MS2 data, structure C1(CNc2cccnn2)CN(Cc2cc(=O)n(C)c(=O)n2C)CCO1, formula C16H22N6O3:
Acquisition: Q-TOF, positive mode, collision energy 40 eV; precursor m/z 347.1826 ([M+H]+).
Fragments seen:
s, 30-100%: 134.072 [C7H8N3+]
m, 5-30%: 347.183 [C16H23N6O3+] 152.082 [C7H10N3O+] 139.087 108.056 [C5H6N3+]
w, 0-5%: 150.067 [C7H8N3O+] 207.124 [C10H15N4O+] 125.071 [C6H9N2O+]
